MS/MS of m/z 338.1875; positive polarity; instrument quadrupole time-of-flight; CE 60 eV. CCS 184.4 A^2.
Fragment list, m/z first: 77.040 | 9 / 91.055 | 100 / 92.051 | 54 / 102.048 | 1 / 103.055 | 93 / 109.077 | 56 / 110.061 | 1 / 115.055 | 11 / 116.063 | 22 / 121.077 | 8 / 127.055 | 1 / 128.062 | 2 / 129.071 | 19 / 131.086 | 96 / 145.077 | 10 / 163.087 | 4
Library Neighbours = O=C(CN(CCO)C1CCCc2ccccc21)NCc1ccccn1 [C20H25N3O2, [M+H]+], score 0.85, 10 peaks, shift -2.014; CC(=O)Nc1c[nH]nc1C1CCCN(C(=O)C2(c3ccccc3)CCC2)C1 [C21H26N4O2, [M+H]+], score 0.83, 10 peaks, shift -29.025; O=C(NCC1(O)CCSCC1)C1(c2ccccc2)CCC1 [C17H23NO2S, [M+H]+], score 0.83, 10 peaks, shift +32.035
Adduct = [M+H]+
Candidate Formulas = C15H26F3N3S (+0.8 ppm), C20H23N3O2 (+3.5 ppm), C16H29ClFNO3 (-5.3 ppm), C17H24F5N (-7.9 ppm); 28 CHNOPSFCl formulas within 10 ppm
Formula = C20H23N3O2
Precursor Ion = C20H24N3O2+
Diagnostic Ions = 77.040 = phenyl
Smiles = c1(C2(C(=O)NCCC(=O)Nc3cccc(C)n3)CCC2)ccccc1
